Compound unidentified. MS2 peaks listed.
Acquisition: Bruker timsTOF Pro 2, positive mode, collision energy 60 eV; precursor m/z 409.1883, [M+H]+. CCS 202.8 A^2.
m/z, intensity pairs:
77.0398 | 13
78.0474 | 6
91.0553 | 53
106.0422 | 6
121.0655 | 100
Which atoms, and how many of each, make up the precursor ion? C22H25N4O4+
Assign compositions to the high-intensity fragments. 121.0655 C8H9O+; 91.0553 C7H7+; 78.0474 C6H6+; 77.0398 C6H5+
The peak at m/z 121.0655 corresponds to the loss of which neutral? C14H16N4O3
So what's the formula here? C22H24N4O4
Q: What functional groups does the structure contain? methoxy, benzene ring, pyrimidine
Structural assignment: n1(Cc2cccc(OC)c2)c(=O)n2nc(CCC)nc2c2cc(OC)c(OC)cc21
